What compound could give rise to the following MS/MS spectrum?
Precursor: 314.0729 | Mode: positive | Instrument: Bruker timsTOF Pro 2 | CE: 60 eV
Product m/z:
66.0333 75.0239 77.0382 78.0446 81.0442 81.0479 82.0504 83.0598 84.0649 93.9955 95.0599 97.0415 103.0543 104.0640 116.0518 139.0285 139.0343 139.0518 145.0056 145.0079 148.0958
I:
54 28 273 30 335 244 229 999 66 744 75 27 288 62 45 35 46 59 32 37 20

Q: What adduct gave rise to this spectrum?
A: [M+H]+
Q: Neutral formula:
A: C13H16ClN3O2S
Q: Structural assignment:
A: CC(c1ccc(Cl)cc1)N(C)S(=O)(=O)c1cnn(C)c1
